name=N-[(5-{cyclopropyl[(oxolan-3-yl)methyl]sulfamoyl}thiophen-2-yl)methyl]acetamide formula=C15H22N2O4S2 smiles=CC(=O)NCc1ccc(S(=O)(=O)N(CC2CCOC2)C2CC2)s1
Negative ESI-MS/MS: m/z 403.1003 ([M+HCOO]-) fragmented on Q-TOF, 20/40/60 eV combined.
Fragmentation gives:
63.9633 5 O2S-
92.9798 2 C5HS-
92.9826 3
145.9496 4 C4H2O2S2-
152.0176 30 C7H6NOS-
204.0702 29 C8H14NO3S-
286.0576 18 C12H16NO3S2-
357.0954 100 C15H21N2O4S2-
Ion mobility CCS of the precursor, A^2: 187.4
